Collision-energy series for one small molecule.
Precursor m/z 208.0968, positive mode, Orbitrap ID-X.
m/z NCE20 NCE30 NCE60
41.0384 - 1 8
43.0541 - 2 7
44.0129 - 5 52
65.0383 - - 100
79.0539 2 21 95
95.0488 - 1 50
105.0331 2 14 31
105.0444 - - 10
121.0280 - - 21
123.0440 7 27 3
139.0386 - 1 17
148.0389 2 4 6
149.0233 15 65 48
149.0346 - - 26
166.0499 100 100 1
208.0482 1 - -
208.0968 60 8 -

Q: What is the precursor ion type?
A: [M+H]+
Q: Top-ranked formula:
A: C11H13NO3
Q: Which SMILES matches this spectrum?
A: CC(C)NC(=O)c1ccc(C(=O)O)cc1
Q: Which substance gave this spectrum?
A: N-Isopropylterephthalamic acid
